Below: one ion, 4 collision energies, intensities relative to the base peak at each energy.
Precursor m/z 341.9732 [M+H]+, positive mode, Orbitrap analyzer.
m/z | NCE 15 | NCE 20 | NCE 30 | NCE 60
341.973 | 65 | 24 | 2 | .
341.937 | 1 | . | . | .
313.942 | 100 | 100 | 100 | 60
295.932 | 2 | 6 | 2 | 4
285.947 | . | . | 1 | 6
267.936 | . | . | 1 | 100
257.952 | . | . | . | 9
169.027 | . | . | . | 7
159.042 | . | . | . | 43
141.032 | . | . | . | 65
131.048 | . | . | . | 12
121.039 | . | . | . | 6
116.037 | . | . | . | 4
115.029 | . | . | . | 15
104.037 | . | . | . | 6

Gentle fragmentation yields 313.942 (C9H5IN3O2+) as the main ion, while stronger fragmentation makes 267.936 (C8H3IN3+) the main ion.
Formula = C11H8IN3O2
Smiles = CCOC(=O)c1nc2c(C#N)cccn2c1I
